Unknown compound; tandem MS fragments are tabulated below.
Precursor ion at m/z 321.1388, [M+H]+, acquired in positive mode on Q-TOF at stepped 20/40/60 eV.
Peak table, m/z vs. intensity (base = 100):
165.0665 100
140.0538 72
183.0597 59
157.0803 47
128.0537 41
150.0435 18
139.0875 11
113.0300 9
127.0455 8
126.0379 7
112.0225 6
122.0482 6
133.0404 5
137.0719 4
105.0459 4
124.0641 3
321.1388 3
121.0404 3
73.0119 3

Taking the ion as [M+H]+, the neutral mass is 321.1388 - 1.0073 = 320.1315 Da.
For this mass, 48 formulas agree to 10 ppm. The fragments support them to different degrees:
C12H21FN4O3S -1.0 ppm, 98%
C15H20N4O2S +2.6 ppm, 99%
C13H25N2O3PS -2.6 ppm, 98%
Since C15H20N4O2S explains more fragment intensity than any rival, it was chosen (+2.6 ppm, RDBE 8).
Fragment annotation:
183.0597 C8H11N2OS+, loss of C7H10N2O
165.0665 C8H9N2O2+, loss of C7H12N2S
157.0803 C7H13N2S+, loss of C8H8N2O2
140.0538 C7H10NS+, loss of C8H11N3O2
128.0537 C6H10NS+, loss of C9H11N3O2
Observed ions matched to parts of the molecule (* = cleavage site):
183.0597 *C(=O)NCC(C)c1nc(C)cs1
165.0665 *C(=O)Nc1ccc(OC)nc1C
157.0803 *NCC(C)c1nc(C)cs1
140.0538 *CC(C)c1nc(C)cs1
The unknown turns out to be 1-(6-methoxy-2-methylpyridin-3-yl)-3-[2-(4-methyl-1,3-thiazol-2-yl)propyl]urea; its formula is C15H20N4O2S and its SMILES is COc1ccc(NC(=O)NCC(C)c2nc(C)cs2)c(C)n1.
